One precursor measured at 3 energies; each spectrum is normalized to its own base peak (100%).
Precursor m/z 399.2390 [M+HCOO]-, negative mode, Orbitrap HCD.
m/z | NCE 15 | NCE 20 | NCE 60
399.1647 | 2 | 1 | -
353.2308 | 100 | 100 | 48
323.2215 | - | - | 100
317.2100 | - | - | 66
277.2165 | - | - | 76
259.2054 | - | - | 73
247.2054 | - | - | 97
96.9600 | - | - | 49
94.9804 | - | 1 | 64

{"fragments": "323.2215 C19H31O4-; 317.2100 C20H29O3-; 277.2165 C18H29O2-; 259.2054 C18H27O-; 247.2054 C17H27O-", "formula": "C20H34O5", "smiles": "CC1CCC2(CO)C(C(=O)O)=CCCC2C1(C)CCC(CO)CCO"}
